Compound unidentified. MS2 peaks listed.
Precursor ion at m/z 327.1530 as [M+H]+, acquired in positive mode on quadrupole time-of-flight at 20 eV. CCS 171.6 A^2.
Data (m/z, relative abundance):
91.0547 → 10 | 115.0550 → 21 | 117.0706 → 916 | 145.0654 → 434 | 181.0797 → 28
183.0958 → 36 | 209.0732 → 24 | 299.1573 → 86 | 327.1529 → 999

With [M+H]+ as the ion type, we get M = 327.1530 - 1.0073 = 326.1457.
44 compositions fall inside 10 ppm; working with C19H22N2OS (+1.3 ppm; RDBE 10).
Reading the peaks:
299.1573 C18H23N2S+, loss of carbon monoxide (CO)
183.0958 C9H15N2S+, loss of C10H8O
145.0654 C10H9O+, loss of C9H14N2S
117.0706 C9H9+, loss of C10H14N2OS
Everything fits Cc1csc(C2CCN(C(=O)C3(c4ccccc4)CC3)CC2)n1, a C19H22N2OS molecule.
